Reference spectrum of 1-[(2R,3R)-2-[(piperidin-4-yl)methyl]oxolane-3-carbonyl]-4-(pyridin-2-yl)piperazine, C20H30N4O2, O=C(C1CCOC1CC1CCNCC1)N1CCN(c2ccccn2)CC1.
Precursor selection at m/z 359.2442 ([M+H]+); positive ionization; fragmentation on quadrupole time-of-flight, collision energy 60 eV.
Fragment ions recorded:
77.040 4
78.035 11
79.055 4
80.050 5
81.071 9
82.066 17
91.055 6
93.070 9
94.066 6
108.082 6
110.097 10
119.061 5
121.077 100
128.107 4
147.092 17
148.091 5
150.128 4
164.119 8
196.134 3
Collision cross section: 187.3
